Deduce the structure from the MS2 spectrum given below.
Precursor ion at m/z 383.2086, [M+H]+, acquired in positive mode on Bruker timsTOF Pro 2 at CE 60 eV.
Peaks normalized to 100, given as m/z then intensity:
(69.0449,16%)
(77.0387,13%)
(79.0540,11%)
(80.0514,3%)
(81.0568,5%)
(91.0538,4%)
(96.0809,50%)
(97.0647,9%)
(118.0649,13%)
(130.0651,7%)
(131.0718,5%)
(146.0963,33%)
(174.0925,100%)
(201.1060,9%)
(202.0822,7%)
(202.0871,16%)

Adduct [M+H]+ -> M = 383.2086 - 1.0073 = 382.2013 Da
Entry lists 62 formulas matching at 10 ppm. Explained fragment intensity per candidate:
C18H27FN4O4 -0.8 ppm, 94%
C12H28FN8O3P +1.9 ppm, 97%
C19H31N2O4P -2.1 ppm, 97%
C21H26N4O3 +2.2 ppm, 97%
C11H24F2N10O3 +3.2 ppm, 97%
Equal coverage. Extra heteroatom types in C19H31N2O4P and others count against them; C21H26N4O3 stands (+2.2 ppm, RDBE 11).
How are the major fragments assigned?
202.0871 C12H12NO2+, loss of C9H15N3O
201.1060 C12H13N2O+, loss of C9H14N2O2
174.0925 C11H12NO+, loss of C10H15N3O2
118.0649 C8H8N+, loss of C13H19N3O3
97.0647 C6H9O+, loss of C15H18N4O2
96.0809 C6H10N+, loss of C15H17N3O3
79.0540 C6H7+, loss of C15H20N4O3
77.0387 C6H5+, loss of C15H22N4O3; phenyl
69.0449 C3H5N2+, loss of C18H22N2O3
Likely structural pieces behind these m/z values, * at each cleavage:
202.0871 *C(=O)Cc1cccc(N2CCCC2=O)c1
174.0925 *Cc1cccc(N2CCCC2=O)c1
97.0647 *CC1CC(*)C(O)C1
79.0540 *c1cccc(*)c1
Correct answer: C1(O)CC(Cn2ccnc2)CC1NC(=O)Cc1cccc(N2CCCC2=O)c1 with formula C21H26N4O3
